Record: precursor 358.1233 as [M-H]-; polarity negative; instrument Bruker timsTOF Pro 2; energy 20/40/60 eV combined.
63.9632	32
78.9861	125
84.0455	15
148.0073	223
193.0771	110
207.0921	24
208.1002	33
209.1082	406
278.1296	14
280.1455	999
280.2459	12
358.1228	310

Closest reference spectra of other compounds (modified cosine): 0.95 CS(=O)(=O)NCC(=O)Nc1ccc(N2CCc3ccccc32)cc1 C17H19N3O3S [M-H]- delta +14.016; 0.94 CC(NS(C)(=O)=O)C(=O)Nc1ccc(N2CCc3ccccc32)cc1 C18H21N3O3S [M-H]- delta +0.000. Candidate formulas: C18H21N3O3S (+0.6 ppm), C12H27Cl2N5OS (-2.1 ppm), C15H28ClF2NS2 (-3.9 ppm), C18H21F4NS (-7.0 ppm), C15H31Cl2NS2 (+8.6 ppm); 78 CHNOPSFCl formulas within 10 ppm. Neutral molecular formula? C18H21N3O3S. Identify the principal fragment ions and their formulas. 280.1455 C17H18N3O-, 209.1082 C14H13N2-, 193.0771 C13H9N2-, 148.0073 C4H6NO3S-, 78.9861 CH3O2S-, 63.9632 O2S-. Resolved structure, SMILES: c1(N2CCc3ccccc32)ccc(NC(=O)CN(C)S(C)(=O)=O)cc1.
